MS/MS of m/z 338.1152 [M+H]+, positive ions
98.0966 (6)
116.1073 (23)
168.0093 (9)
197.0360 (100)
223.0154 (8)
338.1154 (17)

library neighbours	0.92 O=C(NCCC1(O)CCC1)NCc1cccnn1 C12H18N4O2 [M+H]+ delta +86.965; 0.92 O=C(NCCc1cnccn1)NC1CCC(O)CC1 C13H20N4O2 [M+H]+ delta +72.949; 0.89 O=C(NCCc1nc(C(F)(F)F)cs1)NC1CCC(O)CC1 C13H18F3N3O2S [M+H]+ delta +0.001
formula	C13H18F3N3O2S
precursor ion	C13H19F3N3O2S+
fragments	197.0360 C6H8F3N2S+, 168.0093 C5H5F3NS+, 116.1073 C6H14NO+
smiles	O=C(NCCc1nc(C(F)(F)F)cs1)NC1CCCCC1O
instrument	Bruker timsTOF Pro 2
collision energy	20 eV
ccs	173.6
